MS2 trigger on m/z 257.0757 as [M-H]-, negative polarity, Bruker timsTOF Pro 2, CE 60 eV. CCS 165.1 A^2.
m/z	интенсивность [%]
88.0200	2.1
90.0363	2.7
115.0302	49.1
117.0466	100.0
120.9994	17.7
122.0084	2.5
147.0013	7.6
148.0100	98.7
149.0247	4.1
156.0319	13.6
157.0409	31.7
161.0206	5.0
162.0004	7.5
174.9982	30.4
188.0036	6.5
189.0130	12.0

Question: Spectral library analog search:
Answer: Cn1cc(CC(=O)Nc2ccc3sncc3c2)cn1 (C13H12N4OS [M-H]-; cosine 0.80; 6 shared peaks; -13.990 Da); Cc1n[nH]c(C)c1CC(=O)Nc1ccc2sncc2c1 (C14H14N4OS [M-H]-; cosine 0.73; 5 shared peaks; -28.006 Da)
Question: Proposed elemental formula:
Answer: C14H14N2OS
Question: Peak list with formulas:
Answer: 189.0130 C9H5N2OS-; 174.9982 C8H3N2OS-; 162.0004 C8H4NOS-; 148.0100 C7H4N2S-; 147.0013 C7H3N2S-
Question: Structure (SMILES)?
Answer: C#CCCCCC(=O)Nc1ccc2sncc2c1
Question: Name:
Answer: N-(1,2-benzothiazol-5-yl)hept-6-ynamide
